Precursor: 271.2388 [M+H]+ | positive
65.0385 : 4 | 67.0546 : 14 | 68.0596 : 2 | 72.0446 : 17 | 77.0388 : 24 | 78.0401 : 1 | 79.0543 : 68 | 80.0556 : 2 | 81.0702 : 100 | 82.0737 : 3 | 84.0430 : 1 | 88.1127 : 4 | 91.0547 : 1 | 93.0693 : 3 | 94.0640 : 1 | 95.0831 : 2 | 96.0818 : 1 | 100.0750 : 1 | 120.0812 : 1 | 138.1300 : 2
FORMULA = C15H30N2O2
SMILES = CCN(C(=O)NCCCC1CCCCC1O)C(C)C
INSTRUMENT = Bruker timsTOF Pro 2
COLLISION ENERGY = 60 eV
CCS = 169.5
